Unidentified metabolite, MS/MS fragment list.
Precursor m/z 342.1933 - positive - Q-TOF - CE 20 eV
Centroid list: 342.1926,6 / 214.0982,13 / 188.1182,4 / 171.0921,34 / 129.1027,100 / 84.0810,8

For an [M+H]+ ion, the uncharged species has mass 342.1933 - 1.0073 = 341.1860 Da.
Only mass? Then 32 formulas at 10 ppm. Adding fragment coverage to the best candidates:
C18H23N5O2 +2.5 ppm, 100%
C13H21F2N9 -8.1 ppm, 100%
C16H22F3N5 +9.7 ppm, 100%
Both C18H23N5O2 and C13H21F2N9 account for the product ions equally. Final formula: C18H23N5O2 (+2.5 ppm, RDBE 10).
Main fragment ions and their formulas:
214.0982 C12H12N3O+, loss of C6H12N2O
188.1182 C11H14N3+, loss of C7H10N2O2
171.0921 C11H11N2+, loss of C7H13N3O2
129.1027 C6H13N2O+, loss of C12H11N3O
84.0810 C5H10N+, loss of C13H14N4O2; tetrahydropyridinium (piperidine type)
Substructure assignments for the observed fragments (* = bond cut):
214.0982 *C(=O)NC(C)c1ccccc1-n1cccn1
188.1182 *NC(C)c1ccccc1-n1cccn1
171.0921 *C(C)c1ccccc1-n1cccn1
129.1027 *NC1C(=O)NCCC1C
Which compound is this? 3-(4-methyl-2-oxopiperidin-3-yl)-1-{1-[2-(1H-pyrazol-1-yl)phenyl]ethyl}urea, C18H23N5O2, SMILES CC(NC(=O)NC1C(=O)NCCC1C)c1ccccc1-n1cccn1.
Chiral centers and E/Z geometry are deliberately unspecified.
